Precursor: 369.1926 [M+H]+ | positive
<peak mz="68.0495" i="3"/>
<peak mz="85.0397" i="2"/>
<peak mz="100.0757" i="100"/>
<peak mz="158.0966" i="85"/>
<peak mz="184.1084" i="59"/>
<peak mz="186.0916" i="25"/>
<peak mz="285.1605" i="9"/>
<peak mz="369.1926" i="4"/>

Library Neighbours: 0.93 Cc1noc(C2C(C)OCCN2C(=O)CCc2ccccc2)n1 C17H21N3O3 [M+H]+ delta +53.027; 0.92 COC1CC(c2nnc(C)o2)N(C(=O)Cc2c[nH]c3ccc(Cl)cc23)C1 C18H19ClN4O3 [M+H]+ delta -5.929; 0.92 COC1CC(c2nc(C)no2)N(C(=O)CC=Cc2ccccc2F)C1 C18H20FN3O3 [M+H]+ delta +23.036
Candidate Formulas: C20H24N4O3 (+1.3 ppm), C12H25F5N4O3 (+1.7 ppm), C16H29FO8 (+1.8 ppm), C20H32O2S2 (+2.6 ppm), C10H22F6N8 (-5.0 ppm); 31 CHNOPSFCl formulas within 5 ppm
Formula: C20H24N4O3
Fragments: 285.1605 C17H21N2O2+, 186.0916 C12H12NO+, 184.1084 C8H14N3O2+, 158.0966 C11H12N+, 100.0757 C5H10NO+
Groups: amide; methoxy; benzene ring; indole; pyrrolidine
Smiles: o1c(C)nnc1C1CC(OC)CN1C(=O)Cc1c[nH]c2c(CC)cccc12
Instrument: Orbitrap ID-X
Collision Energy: NCE 20%
